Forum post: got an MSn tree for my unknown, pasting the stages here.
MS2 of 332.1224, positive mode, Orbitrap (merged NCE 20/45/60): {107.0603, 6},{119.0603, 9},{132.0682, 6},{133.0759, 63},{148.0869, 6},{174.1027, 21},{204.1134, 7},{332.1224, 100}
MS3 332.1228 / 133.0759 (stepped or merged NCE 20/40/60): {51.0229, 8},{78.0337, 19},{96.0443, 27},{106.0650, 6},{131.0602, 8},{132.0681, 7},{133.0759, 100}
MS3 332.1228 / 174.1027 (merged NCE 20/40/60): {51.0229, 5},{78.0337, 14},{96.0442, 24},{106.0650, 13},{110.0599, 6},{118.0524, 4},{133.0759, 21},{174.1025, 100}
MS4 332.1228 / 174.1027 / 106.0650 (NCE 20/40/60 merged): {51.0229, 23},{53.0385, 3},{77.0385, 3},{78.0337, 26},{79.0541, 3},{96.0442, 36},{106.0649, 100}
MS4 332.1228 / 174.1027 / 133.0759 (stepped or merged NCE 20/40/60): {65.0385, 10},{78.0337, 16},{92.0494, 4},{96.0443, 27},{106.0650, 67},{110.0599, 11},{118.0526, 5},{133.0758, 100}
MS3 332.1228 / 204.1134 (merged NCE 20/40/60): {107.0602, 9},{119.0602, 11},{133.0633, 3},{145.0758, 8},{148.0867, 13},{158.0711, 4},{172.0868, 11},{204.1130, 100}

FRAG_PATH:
C17H19FN3OS+, minus C9H10FNOS gives C8H9N2+
C17H19FN3OS+, minus C7H7FOS gives C10H12N3+, minus C3H4N2 gives C7H8N+
C17H19FN3OS+, minus C7H7FOS gives C10H12N3+, minus C2H3N gives C8H9N2+
C17H19FN3OS+, minus C6H5FS gives C11H14N3O+
{"adduct": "[M+H]+", "formula": "C17H18FN3OS", "smiles": "CN(C(=O)CSc1ccc(F)cc1)C1CN(c2ccccn2)C1"}
